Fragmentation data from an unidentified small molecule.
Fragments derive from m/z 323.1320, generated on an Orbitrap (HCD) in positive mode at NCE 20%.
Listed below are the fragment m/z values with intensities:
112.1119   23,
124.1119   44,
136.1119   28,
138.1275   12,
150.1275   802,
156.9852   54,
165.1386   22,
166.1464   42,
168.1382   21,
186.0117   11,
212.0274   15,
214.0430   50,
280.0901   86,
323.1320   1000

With [M+H]+ as the ion type, we get M = 323.1320 - 1.0073 = 322.1247.
21 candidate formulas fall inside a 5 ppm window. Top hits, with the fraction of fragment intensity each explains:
C16H20FN2O2P +0.3 ppm, 100%
C17H20ClFN2O -0.3 ppm, 100%
C12H17F3N4O3 -1.7 ppm, 100%
Explained-intensity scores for C17H20ClFN2O and C12H17F3N4O3 are indistinguishable; the molecular formula is C17H20ClFN2O (-0.3 ppm, RDBE 8).
Reading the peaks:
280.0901 C15H16ClFNO+, loss of C2H5N
214.0430 C10H10ClFNO+, loss of C7H11N
156.9852 C7H3ClFO+, loss of C10H18N2
150.1275 C10H16N+, loss of C7H5ClFNO
124.1119 C8H14N+, loss of C9H7ClFNO
Assign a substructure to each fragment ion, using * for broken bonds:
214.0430 *C1CN(C(=O)c2ccc(F)cc2Cl)C1
156.9852 *C(=O)c1ccc(F)cc1Cl
150.1275 *CC(C*)N1CC2CCCC2C1
124.1119 *C(*)N1CC2CCCC2C1
Spectrum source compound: O=C(c1ccc(F)cc1Cl)N1CC(N2CC3CCCC3C2)C1, C17H20ClFN2O.
